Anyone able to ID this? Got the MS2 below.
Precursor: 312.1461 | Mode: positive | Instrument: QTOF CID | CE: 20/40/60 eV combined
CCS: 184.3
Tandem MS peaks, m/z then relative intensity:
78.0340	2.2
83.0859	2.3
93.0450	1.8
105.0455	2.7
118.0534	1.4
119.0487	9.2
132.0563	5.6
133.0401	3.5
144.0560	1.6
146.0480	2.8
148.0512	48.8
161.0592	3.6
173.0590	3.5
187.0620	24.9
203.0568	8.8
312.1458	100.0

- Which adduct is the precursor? [M+H]+
- Give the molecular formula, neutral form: C16H17N5O2
- Substructures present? pyridine; pyrimidine
- Candidate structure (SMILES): O=c1c2ccncc2ncn1Cc1noc(C2CCCCC2)n1
